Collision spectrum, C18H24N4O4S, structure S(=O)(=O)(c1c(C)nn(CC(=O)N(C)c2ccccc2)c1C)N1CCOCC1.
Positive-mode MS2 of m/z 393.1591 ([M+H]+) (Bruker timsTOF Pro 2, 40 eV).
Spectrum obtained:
106.066	17
120.081	27
134.061	100
148.077	24
171.023	33
173.039	33
258.091	24
260.086	49
CCS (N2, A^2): 194.6
